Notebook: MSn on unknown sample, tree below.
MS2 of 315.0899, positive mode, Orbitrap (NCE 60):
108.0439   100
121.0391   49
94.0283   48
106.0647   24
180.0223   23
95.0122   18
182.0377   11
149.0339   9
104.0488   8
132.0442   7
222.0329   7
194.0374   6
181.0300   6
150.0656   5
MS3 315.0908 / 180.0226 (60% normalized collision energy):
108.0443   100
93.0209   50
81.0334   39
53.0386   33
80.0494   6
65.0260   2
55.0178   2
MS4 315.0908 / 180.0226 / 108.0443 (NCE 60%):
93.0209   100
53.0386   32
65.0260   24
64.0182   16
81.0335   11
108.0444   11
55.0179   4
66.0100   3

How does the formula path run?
C15H15N4O2S+, minus C8H9NO gives C7H6N3OS+
adduct: [M+H]+
formula: C15H14N4O2S
smiles: Cn1c(SCC(=O)Nc2ccccc2)nnc1-c1ccco1
